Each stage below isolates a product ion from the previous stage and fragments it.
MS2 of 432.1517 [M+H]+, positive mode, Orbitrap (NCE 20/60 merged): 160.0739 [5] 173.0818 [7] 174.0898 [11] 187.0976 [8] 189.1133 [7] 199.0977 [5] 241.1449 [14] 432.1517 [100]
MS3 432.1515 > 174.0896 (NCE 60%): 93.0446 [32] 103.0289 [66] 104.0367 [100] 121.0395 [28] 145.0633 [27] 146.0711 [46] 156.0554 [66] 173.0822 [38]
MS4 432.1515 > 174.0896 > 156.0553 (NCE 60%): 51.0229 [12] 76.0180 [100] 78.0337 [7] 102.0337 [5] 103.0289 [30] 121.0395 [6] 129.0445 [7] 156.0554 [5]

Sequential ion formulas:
C20H26N5O2S2+ -(C11H16NO2S2)-> C9H10N4+ -(H4N)-> C9H6N3+
{"formula": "C20H25N5O2S2", "name": "(Chimeric precursor selection)", "smiles": "O=S(=O)(c1cccs1)N1CCCC2(C1)Nc1cccnc1N=C2NC1CCCC1"}
